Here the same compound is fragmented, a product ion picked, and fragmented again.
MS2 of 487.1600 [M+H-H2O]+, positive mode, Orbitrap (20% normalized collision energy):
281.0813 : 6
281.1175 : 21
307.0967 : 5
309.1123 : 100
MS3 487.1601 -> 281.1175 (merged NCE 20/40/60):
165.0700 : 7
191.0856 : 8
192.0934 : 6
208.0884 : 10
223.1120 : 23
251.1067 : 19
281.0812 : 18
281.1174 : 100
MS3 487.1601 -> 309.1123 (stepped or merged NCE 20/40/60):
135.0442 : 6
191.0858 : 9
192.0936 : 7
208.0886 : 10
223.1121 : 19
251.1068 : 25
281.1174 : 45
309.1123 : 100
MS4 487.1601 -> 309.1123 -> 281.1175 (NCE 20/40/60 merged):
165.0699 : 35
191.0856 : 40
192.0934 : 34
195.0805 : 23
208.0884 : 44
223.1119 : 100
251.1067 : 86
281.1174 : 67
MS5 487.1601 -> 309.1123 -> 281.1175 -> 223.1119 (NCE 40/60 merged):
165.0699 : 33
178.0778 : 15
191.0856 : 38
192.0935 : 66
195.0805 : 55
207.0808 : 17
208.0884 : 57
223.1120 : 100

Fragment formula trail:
C25H27O10+ -(C7H10O7)-> C18H17O3+
C25H27O10+ -(C6H10O6)-> C19H17O4+ -(CO)-> C18H17O3+ -(C2H2O2)-> C16H15O+
{"formula": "C25H28O11", "np_class": "Shikimates and Phenylpropanoids / Lignans / Neolignans", "smiles": "COc1cc(C(O)CCOC2OC(CO)C(O)C(O)C2O)cc2cc(-c3ccc4c(c3)OCO4)oc12", "reported_from": "Styrax obassis"}
